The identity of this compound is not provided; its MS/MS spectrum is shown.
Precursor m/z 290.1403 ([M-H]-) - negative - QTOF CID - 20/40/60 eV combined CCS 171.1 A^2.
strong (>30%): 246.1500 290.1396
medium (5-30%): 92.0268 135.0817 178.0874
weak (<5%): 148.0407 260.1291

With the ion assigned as [M-H]-, the free molecule has mass 290.1403 + 1.0073 = 291.1476.
10 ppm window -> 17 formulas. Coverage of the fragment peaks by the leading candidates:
C9H21N7O2S -0.6 ppm, 86%
C16H21NO4 +1.8 ppm, 100%
C11H22ClN5O2 +4.7 ppm, 86%
C10H22N5O3P +5.3 ppm, 25%
C9H18FN7O3 +7.1 ppm, 24%
Since C16H21NO4 explains more fragment intensity than any rival, it was chosen (+1.8 ppm, RDBE 7).
Main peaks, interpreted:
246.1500 C15H20NO2-, loss of carbon dioxide (CO2)
178.0874 C10H12NO2-, loss of C6H8O2
135.0817 C9H11O-, loss of C7H9NO3
92.0268 C6H4O-, loss of C10H16NO3
Give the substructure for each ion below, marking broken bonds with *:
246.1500 *C1(C)CCN(C(=O)c2cccc(OCCC)c2)C1
178.0874 *N(*)C(=O)c1cccc(OCCC)c1
135.0817 *c1cccc(OCCC)c1
92.0268 *Oc1cccc(*)c1
With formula C16H21NO4, the structure that explains the spectrum is CCCOc1cccc(C(=O)N2CCC(C)(C(=O)O)C2)c1.
